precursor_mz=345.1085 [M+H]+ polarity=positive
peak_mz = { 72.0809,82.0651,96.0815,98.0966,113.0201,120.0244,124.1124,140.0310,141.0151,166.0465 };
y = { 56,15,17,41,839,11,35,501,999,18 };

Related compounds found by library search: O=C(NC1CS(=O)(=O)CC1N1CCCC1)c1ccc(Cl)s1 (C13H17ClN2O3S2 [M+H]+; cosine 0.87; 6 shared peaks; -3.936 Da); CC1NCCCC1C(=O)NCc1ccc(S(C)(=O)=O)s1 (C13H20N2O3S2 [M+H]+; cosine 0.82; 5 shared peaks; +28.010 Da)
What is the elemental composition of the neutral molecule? C15H18F2N2O3S
Which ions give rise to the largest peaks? 141.0151 C7H3F2O+; 140.0310 C7H4F2N+; 124.1124 C8H14N+; 113.0201 C6H3F2+; 98.0966 C6H12N+; 72.0809 C4H10N+
Inferred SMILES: O=C(NC1CS(=O)(=O)CC1N1CCCC1)c1ccc(F)c(F)c1
Chemical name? N-[1,1-dioxo-4-(pyrrolidin-1-yl)-1lambda6-thiolan-3-yl]-3,4-difluorobenzamide
Instrument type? Bruker timsTOF Pro 2
Collision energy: 60 eV
CCS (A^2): 178.2
